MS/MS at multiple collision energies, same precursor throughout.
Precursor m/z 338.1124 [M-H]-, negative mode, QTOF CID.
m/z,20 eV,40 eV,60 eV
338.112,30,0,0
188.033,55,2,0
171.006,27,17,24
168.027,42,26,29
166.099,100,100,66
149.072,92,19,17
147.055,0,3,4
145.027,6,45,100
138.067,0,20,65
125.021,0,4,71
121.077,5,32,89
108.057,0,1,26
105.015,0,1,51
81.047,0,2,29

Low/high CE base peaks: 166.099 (C8H12N3O-) / 145.027 (C7H4F3-).
{"fragments": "188.033 C8H5F3NO-, 171.006 C8H2F3O-, 168.027 C8H4F2NO-, 166.099 C8H12N3O-, 149.072 C8H9N2O-, 145.027 C7H4F3-, 138.067 C6H8N3O-, 125.021 C7H3F2-", "formula": "C16H16F3N3O2", "smiles": "Cc1c[nH]c(C2(NC(=O)Cc3cc(F)c(F)cc3F)CCOC2)n1", "name": "N-[3-(4-methyl-1H-imidazol-2-yl)oxolan-3-yl]-2-(2,4,5-trifluorophenyl)acetamide"}
